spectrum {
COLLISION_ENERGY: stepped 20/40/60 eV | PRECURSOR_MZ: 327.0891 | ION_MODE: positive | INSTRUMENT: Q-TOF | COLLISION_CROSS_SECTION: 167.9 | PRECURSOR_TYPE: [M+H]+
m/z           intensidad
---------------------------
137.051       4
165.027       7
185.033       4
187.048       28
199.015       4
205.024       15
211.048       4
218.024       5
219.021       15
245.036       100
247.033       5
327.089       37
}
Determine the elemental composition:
C14H13F3N4S
Propose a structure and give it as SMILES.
Cc1cc(C(F)(F)F)c(C#N)c(SCCn2ccnc2C)n1
Compound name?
6-methyl-2-{[2-(2-methyl-1H-imidazol-1-yl)ethyl]sulfanyl}-4-(trifluoromethyl)pyridine-3-carbonitrile
